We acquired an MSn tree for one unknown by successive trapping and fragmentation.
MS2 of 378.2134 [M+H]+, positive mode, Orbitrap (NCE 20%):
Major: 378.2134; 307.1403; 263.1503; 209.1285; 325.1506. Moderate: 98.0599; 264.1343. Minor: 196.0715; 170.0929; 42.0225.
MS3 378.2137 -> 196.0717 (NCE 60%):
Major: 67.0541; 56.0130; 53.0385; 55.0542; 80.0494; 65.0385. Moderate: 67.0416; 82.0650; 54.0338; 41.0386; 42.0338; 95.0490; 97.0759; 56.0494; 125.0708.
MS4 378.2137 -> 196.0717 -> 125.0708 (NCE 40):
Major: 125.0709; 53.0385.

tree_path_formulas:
C18H28N5O4+ -(C10H18N2O)-> C8H10N3O3+ -(C2HNO2)-> C6H9N2O+
Elemental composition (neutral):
C18H27N5O4
Annotated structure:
O=C(C1CCN(C(=O)N2CCCC2)CC1)N1CCC(c2n[nH]c(=O)o2)CC1
